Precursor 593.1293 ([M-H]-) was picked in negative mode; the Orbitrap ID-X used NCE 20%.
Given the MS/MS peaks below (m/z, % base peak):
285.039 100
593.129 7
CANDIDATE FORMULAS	C30H26O13 (-1.3 ppm), C30H17F3N8O3 (-1.7 ppm), C31H15F5N8 (+4.4 ppm); 474 CHNOPSFCl formulas within 5 ppm
FORMULA	C30H26O13
SMILES	O=C(C=Cc1ccc(O)cc1)OCC1OC(Oc2ccc3c(=O)cc(-c4ccc(O)c(O)c4)oc3c2O)C(O)C(O)C1O
